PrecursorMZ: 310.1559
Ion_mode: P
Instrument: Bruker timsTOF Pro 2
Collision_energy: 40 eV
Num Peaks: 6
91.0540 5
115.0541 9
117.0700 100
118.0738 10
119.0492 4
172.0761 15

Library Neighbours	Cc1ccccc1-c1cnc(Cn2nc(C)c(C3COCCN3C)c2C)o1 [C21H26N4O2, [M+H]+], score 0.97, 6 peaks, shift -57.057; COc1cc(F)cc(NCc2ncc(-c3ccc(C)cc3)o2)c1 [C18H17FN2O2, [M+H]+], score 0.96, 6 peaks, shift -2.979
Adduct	[M+H]+
Formula	C18H19N3O2
Fragments	172.0761 C11H10NO+; 91.0540 C7H7+
Smiles	Cc1ccc(-c2cnc(Cn3ncc4c3CC(O)CC4)o2)cc1
